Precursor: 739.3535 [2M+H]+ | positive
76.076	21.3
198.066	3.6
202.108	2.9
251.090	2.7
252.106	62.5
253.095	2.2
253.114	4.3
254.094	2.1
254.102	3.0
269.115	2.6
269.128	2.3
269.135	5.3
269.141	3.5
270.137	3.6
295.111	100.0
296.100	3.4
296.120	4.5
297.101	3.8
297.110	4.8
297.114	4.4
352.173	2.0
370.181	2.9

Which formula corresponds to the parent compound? C17H27N3O4S. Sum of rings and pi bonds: 6. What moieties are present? sulfone, alcohol, aniline nitrogen, urea, benzene ring, piperidine. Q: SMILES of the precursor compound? CCS(=O)(=O)c1ccc(N2CCC(NC(=O)NC(C)CO)CC2)cc1. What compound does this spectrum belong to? 1-{1-[4-(ethanesulfonyl)phenyl]piperidin-4-yl}-3-(1-hydroxypropan-2-yl)urea. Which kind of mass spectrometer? Bruker timsTOF Pro 2. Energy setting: 60 eV. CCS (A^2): 255.3.
